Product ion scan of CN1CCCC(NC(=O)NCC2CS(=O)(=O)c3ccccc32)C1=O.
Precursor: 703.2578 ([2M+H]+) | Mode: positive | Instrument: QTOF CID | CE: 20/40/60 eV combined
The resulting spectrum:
Big peaks (> 30 %): [352.1323 / 129.1029]
Mid-size peaks (5–30 %): [84.0818]
Small peaks (≤ 5 %): [155.0842]
